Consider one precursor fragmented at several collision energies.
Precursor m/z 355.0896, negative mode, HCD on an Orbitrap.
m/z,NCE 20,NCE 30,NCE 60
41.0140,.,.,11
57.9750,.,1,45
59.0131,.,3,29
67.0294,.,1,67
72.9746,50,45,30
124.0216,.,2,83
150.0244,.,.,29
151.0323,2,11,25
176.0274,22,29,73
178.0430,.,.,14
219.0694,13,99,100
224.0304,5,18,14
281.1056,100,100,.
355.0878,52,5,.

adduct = [M-H]-
fragments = 72.9746 C2HOS-; 57.9750 CNS-
formula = C14H20N4O3S2
smiles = Cc1sc2nc(SCC(=O)NCCOCCO)nc(N)c2c1C
